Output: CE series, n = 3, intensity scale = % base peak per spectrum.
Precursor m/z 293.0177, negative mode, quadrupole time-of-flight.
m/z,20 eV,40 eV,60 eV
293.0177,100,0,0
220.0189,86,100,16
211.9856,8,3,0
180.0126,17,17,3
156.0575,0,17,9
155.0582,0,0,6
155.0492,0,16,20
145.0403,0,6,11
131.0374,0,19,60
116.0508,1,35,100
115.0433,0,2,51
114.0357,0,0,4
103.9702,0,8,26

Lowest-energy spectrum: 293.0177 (C11H9N4O2S2-) on top. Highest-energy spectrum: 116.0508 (C8H6N-) on top.
{"adduct": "[M-H]-", "formula": "C11H10N4O2S2", "smiles": "Cc1nnc(NS(=O)(=O)c2ccc(CC#N)cc2)s1", "name": "4-(cyanomethyl)-N-(5-methyl-1,3,4-thiadiazol-2-yl)benzene-1-sulfonamide"}
